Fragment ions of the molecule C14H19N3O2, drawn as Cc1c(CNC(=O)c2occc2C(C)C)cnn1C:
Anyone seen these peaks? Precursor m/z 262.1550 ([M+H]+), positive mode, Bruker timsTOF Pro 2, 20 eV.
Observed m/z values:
97.076	36
109.076	100
137.060	12
262.156	54
Collision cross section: 168.6
